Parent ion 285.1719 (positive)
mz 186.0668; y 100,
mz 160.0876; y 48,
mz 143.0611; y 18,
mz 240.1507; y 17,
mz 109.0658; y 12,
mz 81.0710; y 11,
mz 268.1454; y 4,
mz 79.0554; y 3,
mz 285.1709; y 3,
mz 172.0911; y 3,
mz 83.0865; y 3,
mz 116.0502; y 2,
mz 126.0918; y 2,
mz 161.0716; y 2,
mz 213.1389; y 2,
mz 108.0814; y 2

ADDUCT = [M+H]+
CANDIDATE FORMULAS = C8H22ClFN8 (+2.2 ppm), C16H20N4O (+3.2 ppm), C16H28S2 (+4.9 ppm); 16 CHNOPSFCl formulas within 10 ppm
FORMULA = C16H20N4O
FRAGMENTS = 240.1507 C15H18N3+; 160.0876 C9H10N3+; 143.0611 C9H7N2+; 109.0658 C7H9O+; 81.0710 C6H9+
SMILES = Cc1cccc2ncnc(NC3CCCCC3C(N)=O)c12
NAME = 2-[(5-methylquinazolin-4-yl)amino]cyclohexane-1-carboxamide
INSTRUMENT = Bruker timsTOF Pro 2
COLLISION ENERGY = 40 eV
CCS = 166.5
